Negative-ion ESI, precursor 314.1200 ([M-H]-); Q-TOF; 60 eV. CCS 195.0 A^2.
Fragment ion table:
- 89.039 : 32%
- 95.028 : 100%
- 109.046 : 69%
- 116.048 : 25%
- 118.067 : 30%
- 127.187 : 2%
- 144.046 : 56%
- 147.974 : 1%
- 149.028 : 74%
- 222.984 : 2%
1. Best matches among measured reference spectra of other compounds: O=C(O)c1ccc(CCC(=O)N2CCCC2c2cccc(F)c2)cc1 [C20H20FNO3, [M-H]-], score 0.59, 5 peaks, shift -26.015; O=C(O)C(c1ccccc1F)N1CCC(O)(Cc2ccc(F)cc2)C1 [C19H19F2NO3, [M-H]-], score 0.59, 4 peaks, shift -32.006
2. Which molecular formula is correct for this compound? C18H18FNO3
3. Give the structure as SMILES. CN(Cc1ccccc1F)C(=O)CCc1ccc(C(=O)O)cc1
4. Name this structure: 4-(2-{[(2-fluorophenyl)methyl](methyl)carbamoyl}ethyl)benzoic acid
